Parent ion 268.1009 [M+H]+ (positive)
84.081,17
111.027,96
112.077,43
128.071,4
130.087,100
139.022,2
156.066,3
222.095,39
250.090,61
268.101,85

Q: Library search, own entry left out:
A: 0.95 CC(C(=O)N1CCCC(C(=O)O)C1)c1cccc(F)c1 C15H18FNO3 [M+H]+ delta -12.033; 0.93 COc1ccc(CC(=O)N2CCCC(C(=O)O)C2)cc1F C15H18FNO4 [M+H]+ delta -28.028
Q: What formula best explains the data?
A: C13H17NO3S
Q: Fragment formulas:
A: 250.090 C13H16NO2S+, 222.095 C12H16NOS+, 130.087 C6H12NO2+, 112.077 C6H10NO+, 111.027 C6H7S+
Q: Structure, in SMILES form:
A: CC(C(=O)N1CCCC(C(=O)O)C1)c1cccs1
Q: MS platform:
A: Bruker timsTOF Pro 2
Q: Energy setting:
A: 20 eV
Q: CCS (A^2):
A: 154.8
